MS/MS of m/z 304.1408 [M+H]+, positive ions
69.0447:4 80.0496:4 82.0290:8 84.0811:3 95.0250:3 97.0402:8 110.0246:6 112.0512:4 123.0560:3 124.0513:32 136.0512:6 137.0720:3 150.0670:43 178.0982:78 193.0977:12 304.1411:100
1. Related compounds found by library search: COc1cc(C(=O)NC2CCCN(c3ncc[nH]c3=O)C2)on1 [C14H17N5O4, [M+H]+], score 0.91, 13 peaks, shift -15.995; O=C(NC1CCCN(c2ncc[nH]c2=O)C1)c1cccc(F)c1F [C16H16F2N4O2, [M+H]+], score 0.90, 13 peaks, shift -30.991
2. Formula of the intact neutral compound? C14H17N5O3
3. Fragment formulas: 193.0977 C10H13N2O2+, 178.0982 C9H12N3O+, 150.0670 C7H8N3O+, 136.0512 C6H6N3O+, 124.0513 C5H6N3O+, 110.0246 C5H4NO2+, 97.0402 C4H5N2O+, 82.0290 C4H4NO+
4. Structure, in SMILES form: Cc1cc(C(=O)NC2CCCN(c3ncc[nH]c3=O)C2)on1
5. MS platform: Bruker timsTOF Pro 2
6. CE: stepped 20/40/60 eV
7. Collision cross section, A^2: 170.2
